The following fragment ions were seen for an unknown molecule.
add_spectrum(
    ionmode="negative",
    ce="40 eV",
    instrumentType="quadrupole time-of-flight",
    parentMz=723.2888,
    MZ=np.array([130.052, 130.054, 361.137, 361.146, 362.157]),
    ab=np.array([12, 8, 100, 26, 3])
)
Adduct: [2M-H]-
Formula: C18H22N2O6
Smiles: COc1ccc(CN2CC(C(=O)N3CCOC(C(=O)O)C3)CC2=O)cc1
